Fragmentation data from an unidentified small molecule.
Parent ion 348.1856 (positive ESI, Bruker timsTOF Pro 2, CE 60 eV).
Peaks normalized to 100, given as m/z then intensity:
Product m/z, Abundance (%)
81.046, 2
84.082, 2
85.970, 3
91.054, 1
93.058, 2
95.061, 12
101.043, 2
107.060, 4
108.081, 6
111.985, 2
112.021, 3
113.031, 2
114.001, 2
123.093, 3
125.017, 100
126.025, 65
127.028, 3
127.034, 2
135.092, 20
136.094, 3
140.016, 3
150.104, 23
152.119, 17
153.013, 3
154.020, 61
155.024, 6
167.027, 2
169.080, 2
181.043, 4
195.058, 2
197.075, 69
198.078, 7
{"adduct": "[M+H]+", "neutral_mass": "347.1780", "precursor_ion": "C17H26N5OS+", "fragments": "197.075 C9H13N2OS+, 150.104 C8H12N3+, 135.092 C8H11N2+, 126.025 C5H6N2S+, 125.017 C5H5N2S+", "formula": "C17H25N5OS", "rdbe": "8", "groups": "urea, piperidine, imidazole, thiazole", "smiles": "Cc1nc(CC(C)C)c(NC(=O)N2CCC(c3c[nH]cn3)CC2)s1"}
